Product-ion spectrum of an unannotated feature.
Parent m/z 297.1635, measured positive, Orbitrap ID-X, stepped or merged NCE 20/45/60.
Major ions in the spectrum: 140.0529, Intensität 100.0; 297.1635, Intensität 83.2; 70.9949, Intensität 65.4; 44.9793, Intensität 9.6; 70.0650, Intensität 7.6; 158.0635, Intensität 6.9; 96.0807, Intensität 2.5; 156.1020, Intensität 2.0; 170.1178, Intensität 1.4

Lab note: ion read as [M+H]+, so M = 297.1635 - 1.0073 = 296.1562 Da.
With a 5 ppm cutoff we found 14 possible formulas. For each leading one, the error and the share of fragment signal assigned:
C8H24N8S2 -1.1 ppm, 45%
C15H24N2O2S +1.3 ppm, 100%
C12H25FN2O3S -2.6 ppm, 49%
Given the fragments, C15H24N2O2S is the most plausible formula (+1.3 ppm; RDBE 5).
Fragment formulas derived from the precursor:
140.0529 C7H10NS+, loss of C8H15NO2
70.0650 C4H8N+, loss of C11H17NO2S
Everything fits CC(C)c1nc(CN2CCCC(CCC(=O)O)C2)cs1, a C15H24N2O2S molecule.
